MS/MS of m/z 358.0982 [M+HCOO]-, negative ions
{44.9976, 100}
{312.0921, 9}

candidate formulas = C16H21Cl2NO (-0.1 ppm), C11H20FNO6S (+1.5 ppm), C9H18Cl2FN7 (+4.9 ppm); 22 CHNOPSFCl formulas within 5 ppm
formula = C16H21Cl2NO
smiles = O=C(CCC1CCCCC1)NCc1ccc(Cl)c(Cl)c1
instrument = Orbitrap ID-X, MSn scans merged into one pseudo-MS2
collision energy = merged NCE 15/20/40/60
